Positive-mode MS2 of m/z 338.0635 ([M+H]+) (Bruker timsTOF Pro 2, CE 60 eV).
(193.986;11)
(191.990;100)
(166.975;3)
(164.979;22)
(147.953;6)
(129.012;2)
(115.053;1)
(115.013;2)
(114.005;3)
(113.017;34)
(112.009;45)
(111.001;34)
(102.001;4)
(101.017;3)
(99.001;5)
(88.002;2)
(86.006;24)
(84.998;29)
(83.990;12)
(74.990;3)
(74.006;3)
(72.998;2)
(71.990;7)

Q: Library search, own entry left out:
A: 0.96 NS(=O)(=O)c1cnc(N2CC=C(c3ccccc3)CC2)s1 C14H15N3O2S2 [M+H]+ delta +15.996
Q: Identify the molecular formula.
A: C14H15N3O3S2
Q: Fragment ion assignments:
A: 113.017 C4H5N2S+; 112.009 C4H4N2S+; 111.001 C4H3N2S+
Q: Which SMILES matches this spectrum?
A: NS(=O)(=O)c1cnc(N2CC=C(c3ccc(O)cc3)CC2)s1
